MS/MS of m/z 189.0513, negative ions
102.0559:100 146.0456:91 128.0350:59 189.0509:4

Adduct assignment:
[M-H]-
Formula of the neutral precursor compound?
C6H10N2O5
Top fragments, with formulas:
146.0456 C5H8NO4-, 128.0350 C5H6NO3-, 102.0559 C4H8NO2-
Which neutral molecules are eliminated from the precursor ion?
CHNO (isocyanic acid) to 146.0456
Can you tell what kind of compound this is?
Organic acids and derivatives > Carboxylic acids and derivatives > Amino acids, peptides, and analogues
Elucidated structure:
NC(=O)NC(CCC(=O)O)C(=O)O
Assigned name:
Carglumic acid
Documented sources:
Homo sapiens, Caenorhabditis elegans
Which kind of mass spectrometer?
Orbitrap ID-X, MSn scans merged into one pseudo-MS2
Which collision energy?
stepped or merged NCE 15/20/40/60
